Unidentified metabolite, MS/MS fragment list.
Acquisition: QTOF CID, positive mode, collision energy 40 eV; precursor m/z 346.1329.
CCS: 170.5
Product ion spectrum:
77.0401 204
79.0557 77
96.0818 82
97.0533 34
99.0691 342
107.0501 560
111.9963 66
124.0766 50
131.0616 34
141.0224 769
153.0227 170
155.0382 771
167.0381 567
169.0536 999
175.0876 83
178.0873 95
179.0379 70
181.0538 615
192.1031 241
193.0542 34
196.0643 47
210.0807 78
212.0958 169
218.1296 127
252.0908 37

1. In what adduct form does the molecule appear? [M+H]+
2. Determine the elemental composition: C18H20ClN3O2
3. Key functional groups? amide; aniline nitrogen; benzene ring; pyridine; aryl chloride
4. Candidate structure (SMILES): O=C(COc1ccccc1)N1CCCN(c2ncccc2Cl)CC1
